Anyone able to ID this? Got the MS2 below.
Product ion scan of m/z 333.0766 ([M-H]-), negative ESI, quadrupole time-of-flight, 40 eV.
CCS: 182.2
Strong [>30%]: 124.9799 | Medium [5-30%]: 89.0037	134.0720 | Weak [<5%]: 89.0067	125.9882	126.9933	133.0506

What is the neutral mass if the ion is [M-H]-? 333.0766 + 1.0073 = 334.0839 Da.
Tolerance 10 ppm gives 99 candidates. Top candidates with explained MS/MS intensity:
C12H18N2O7S +1.2 ppm, 100%
C15H15ClN4O3 +1.8 ppm, 98%
C14H15N4O4P +2.3 ppm, 98%
C13H17ClF2N4S +2.5 ppm, 100%
C15H15ClN4O3 and C12H18N2O7S explain the fragments about equally well. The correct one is C15H15ClN4O3 (+1.8 ppm, RDBE 10).
Diagnostic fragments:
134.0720 C7H8N3-, loss of C8H6ClNO3
124.9799 C6H2ClO-, loss of C9H12N4O2
89.0037 C6HO-, loss of C9H13ClN4O2
Give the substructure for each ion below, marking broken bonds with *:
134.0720 *C1CCc2nnc(C)n2C1
This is 7-chloro-N-{3-methyl-5H,6H,7H,8H-[1,2,4]triazolo[4,3-a]pyridin-6-yl}-1,3-dioxaindane-5-carboxamide (C15H15ClN4O3): Cc1nnc2n1CC(NC(=O)c1cc(Cl)c3c(c1)OCO3)CC2
